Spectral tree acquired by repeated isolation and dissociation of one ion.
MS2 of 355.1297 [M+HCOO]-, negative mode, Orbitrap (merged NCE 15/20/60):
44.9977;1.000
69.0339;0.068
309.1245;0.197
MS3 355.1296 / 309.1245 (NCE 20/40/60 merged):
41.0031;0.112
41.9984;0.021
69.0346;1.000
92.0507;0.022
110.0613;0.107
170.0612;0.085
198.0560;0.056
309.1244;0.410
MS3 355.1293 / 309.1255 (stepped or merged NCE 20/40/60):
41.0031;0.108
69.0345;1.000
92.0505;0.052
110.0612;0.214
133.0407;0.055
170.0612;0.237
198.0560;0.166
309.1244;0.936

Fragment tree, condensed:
C19H19N2O5-, minus CH2O2 gives C18H17N2O3-
C19H19N2O5-, minus CH2O2 gives C18H17N2O3-
{"formula": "C18H18N2O3", "smiles": "Cc1noc(C)c1CC(=O)NCc1ccc(-c2ccoc2)cc1"}
